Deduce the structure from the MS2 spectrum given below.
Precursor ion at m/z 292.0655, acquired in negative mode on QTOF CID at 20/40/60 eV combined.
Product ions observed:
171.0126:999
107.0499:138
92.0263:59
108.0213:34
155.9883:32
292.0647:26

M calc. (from [M-H]-): 292.0655 + 1.0073 = 293.0728 Da
formula_candidates=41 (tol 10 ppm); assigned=C14H15NO4S; error=+2.0 ppm; rdbe=8
Explained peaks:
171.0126 C7H7O3S-, loss of C7H7NO
155.9883 C6H4O3S-, loss of C8H10NO
107.0499 C7H7O-, loss of C7H7NO3S
92.0263 C6H4O-, loss of C8H10NO3S
Possible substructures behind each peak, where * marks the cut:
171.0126 *S(=O)(=O)c1ccc(OC)cc1
155.9883 *Oc1ccc(S(*)(=O)=O)cc1
In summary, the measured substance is COc1ccc(S(=O)(=O)Nc2ccc(C)cc2O)cc1, of composition C14H15NO4S.
